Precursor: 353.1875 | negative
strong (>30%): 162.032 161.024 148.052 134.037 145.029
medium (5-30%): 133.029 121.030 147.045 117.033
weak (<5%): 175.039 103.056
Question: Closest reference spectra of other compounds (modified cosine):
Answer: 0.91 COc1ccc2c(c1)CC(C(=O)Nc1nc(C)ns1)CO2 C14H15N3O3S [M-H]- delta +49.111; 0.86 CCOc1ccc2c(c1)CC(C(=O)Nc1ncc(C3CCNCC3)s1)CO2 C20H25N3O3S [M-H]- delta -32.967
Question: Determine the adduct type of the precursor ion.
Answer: [M-H]-
Question: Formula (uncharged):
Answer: C21H26N2O3
Question: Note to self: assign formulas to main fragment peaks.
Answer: 148.052 C9H8O2-; 145.029 C9H5O2-; 134.037 C8H6O2-
Question: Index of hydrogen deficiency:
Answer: 10
Question: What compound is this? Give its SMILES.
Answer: COc1ccc2c(c1)CC(C(=O)Nc1ccc(CCN(C)C)cc1)CO2
Question: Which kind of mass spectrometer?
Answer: Bruker timsTOF Pro 2
Question: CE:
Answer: 60 eV
Question: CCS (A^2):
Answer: 203.7
